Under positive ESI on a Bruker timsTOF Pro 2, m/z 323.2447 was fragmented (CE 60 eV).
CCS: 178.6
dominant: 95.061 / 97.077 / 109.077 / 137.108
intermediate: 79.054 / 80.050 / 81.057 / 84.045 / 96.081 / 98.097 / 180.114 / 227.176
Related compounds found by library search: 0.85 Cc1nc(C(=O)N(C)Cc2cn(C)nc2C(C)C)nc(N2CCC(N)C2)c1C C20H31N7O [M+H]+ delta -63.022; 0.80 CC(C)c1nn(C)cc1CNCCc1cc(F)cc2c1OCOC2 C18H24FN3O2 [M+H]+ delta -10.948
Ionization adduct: [M+H]+
Monoisotopic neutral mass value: 322.2369
Empirical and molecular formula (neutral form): C17H30N4O2
Key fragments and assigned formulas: 137.108 C8H13N2+, 109.077 C6H9N2+, 97.077 C5H9N2+
Assigned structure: CCOCC1CCCN(C(=O)NC(C)Cn2nc(C)cc2C)C1
